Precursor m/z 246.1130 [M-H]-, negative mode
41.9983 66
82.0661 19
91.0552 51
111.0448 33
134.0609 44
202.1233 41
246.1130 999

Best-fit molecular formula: C14H17NO3. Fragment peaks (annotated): 134.0609 C8H8NO-; 91.0552 C7H7-; 41.9983 CNO-. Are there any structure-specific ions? 41.9983 = cyanate. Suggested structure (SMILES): O=C(O)C1CCC(NC(=O)c2cccc(C)c2)C1. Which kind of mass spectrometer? Orbitrap ID-X. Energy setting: merged NCE 20/45/60.
